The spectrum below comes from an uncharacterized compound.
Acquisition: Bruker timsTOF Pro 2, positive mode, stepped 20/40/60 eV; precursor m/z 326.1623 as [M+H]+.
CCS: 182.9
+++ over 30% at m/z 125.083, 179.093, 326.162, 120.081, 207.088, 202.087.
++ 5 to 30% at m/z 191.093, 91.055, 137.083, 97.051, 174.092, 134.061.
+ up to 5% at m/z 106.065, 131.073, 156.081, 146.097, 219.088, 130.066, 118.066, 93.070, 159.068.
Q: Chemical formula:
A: C17H19N5O2
Q: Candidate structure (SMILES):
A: Cc1cccc(N2CC(C(=O)N3CCCn4ncnc43)CC2=O)c1
Q: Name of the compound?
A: 1-(3-methylphenyl)-4-{4H,5H,6H,7H-[1,2,4]triazolo[1,5-a]pyrimidine-4-carbonyl}pyrrolidin-2-one
